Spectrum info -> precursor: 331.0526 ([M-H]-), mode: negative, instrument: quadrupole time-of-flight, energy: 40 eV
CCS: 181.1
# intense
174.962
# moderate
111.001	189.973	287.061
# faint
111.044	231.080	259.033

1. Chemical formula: C13H17ClN2O4S
2. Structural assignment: CC(C(=O)O)N1CCN(S(=O)(=O)c2ccc(Cl)cc2)CC1
3. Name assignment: 2-[4-(4-chlorobenzenesulfonyl)piperazin-1-yl]propanoic acid
